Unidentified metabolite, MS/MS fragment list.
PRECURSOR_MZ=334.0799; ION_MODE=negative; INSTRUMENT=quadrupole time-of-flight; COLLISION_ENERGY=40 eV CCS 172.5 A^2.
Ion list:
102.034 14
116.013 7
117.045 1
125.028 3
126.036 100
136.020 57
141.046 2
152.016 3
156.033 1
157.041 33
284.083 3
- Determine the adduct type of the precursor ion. [M-H]-
- Theoretical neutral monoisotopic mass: 335.0882
- What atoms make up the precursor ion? C16H11F3N3O2-
- MS2 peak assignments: 284.083 C15H11FN3O2-; 157.041 C9H5N2O-; 152.016 C7H3FNO2-; 136.020 C7H3FNO-; 126.036 C6H5FNO-; 116.013 C7H2NO-; 102.034 C7H4N-
- Annotation, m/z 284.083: C15H11FN3O2-
- Name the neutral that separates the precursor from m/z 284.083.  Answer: CF2
- Formula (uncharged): C16H12F3N3O2
- Total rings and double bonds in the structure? 11
- Contained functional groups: amide; aniline nitrogen; nitrile; benzene ring; aryl fluoride
- Annotation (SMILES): N#Cc1ccc(NCC(=O)Nc2ccc(F)cc2OC(F)F)cc1
